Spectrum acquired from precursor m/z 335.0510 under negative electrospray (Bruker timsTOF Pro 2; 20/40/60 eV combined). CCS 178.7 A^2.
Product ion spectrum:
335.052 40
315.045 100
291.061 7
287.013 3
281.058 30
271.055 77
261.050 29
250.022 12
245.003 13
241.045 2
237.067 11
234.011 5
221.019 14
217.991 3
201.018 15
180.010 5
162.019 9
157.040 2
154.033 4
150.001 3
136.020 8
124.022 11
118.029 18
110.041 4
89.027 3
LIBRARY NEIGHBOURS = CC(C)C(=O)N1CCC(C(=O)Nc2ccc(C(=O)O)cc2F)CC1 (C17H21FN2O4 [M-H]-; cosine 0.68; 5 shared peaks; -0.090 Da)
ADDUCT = [M-H]-
FORMULA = C15H13FN2O4S
NEUTRAL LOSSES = FH (hydrogen fluoride) to 315.045
NAME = 4-fluoro-3-[2-(oxolan-2-yl)-1,3-thiazole-5-amido]benzoic acid
SMILES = c1(C2CCCO2)ncc(C(=O)Nc2cc(C(=O)O)ccc2F)s1
